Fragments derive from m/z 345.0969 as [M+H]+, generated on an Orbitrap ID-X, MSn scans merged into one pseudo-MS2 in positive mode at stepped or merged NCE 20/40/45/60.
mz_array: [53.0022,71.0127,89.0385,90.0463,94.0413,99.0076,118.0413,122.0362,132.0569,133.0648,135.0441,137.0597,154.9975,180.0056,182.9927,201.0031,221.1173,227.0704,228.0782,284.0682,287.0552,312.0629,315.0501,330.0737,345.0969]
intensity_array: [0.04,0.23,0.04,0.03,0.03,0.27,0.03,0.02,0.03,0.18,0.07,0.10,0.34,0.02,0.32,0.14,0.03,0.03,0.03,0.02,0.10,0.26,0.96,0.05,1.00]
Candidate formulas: C18H16O7 (+0.1 ppm), C10H17F5O7 (+0.5 ppm), C10H22FN4O2PS2 (-2.8 ppm); 49 CHNOPSFCl formulas within 5 ppm
MolecularFormula: C18H16O7
Key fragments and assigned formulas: 315.0501 C16H11O7+; 312.0629 C17H12O6+; 287.0552 C15H11O6+
What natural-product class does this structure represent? Shikimates and Phenylpropanoids; Flavonoids; Flavones
Which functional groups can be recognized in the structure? phenol, methoxy, benzene ring
Please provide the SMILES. COc1ccc(-c2cc(=O)c3c(O)c(OC)c(O)c(OC)c3o2)cc1
Which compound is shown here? Nevadensin
